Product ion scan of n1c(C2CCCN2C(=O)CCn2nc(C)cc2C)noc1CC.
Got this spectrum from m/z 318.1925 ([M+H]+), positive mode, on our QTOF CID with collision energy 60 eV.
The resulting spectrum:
mass;relative abundance;Annotation
97.0763;100;C5H9N2+
70.0651;73;C4H8N+
109.0766;11;C6H9N2+
68.0493;3;C4H6N+
CCS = 178.0
